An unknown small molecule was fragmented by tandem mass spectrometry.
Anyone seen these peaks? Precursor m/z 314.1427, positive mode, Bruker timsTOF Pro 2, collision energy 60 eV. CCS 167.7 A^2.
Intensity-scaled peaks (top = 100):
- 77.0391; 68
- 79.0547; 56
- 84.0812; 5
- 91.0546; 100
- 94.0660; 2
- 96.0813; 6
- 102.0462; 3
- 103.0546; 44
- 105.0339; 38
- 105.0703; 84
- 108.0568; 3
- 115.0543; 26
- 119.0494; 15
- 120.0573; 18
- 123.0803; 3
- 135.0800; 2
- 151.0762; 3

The [M+H]+ assignment implies a neutral mass of 314.1427 - 1.0073 = 313.1354 Da.
Even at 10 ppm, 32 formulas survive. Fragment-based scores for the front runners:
C14H21FN3O2P -0.4 ppm, 100%
C13H17F2N5O2 +1.3 ppm, 100%
C15H23NO4S +2.1 ppm, 100%
C15H20FNO5 +9.2 ppm, 100%
While C15H23NO4S and C13H17F2N5O2 explain an equal share of the peaks, the assignment goes to C15H23NO4S (+2.1 ppm, RDBE 5).
My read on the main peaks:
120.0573 C8H8O+, loss of C7H16NO3S
119.0494 C8H7O+, loss of C7H17NO3S
115.0543 C9H7+, loss of C6H17NO4S
105.0703 C8H9+, loss of C7H15NO4S
103.0546 C8H7+, loss of C7H17NO4S
96.0813 C6H10N+, loss of C9H14O4S
91.0546 C7H7+, loss of C8H17NO4S
79.0547 C6H7+, loss of C9H17NO4S
77.0391 C6H5+, loss of C9H19NO4S; phenyl
Spectrum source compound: COc1ccc(S(=O)(=O)N2CC(C)C(CO)C2)c(C)c1C, C15H23NO4S.
